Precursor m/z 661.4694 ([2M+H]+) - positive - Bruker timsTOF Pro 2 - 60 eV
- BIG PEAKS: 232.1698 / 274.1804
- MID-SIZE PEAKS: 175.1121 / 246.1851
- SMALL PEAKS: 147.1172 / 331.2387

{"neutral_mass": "330.2307", "formula": "C20H30N2O2", "smiles": "O=C(CC12CC3CC(C1)CC(CC(=O)NC1CC1)(C3)C2)NC1CC1"}
